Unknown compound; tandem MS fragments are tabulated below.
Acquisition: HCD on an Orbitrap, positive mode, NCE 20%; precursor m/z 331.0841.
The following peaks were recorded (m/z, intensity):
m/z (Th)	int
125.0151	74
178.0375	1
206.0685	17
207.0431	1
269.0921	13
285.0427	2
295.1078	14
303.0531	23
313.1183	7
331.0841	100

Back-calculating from [M+H]+, 331.0841 - 1.0073 yields a neutral mass of 330.0768 Da.
Filtering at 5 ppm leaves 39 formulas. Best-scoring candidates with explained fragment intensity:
C15H17ClF2N2S -0.2 ppm, 93%
C17H15ClN2O3 -0.9 ppm, 94%
C8H17ClFN6O3P -1.2 ppm, 94%
Rather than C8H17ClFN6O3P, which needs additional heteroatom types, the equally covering C17H15ClN2O3 is selected (-0.9 ppm, RDBE 11).
Explaining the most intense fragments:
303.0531 C15H12ClN2O3+, loss of ethylene (C2H4)
295.1078 C17H15N2O3+, loss of hydrogen chloride (ClH)
269.0921 C15H13N2O3+, loss of C2H3Cl
206.0685 C10H10N2O3+, loss of C7H6Cl
125.0151 C7H6Cl+, loss of C10H10N2O3; chlorobenzyl
Formula C17H15ClN2O3 - structure CCOC(=O)c1cn2cccc(OCc3ccc(Cl)cc3)c2n1.
